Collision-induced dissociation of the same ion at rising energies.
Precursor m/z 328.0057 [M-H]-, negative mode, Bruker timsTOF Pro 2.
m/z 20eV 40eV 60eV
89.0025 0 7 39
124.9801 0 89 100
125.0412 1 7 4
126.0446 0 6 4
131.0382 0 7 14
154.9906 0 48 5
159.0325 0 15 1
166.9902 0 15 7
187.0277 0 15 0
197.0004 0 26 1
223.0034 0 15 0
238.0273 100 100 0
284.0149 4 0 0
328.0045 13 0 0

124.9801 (C6H2ClO-) becomes the base peak at high energy, while 238.0273 (C11H9ClNO3-) holds that role at low energy.
Question: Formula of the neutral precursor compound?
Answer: C13H12ClNO5S
Question: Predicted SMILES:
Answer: O=C(NC1(C(=O)O)CCSC1)c1cc(Cl)c2c(c1)OCO2
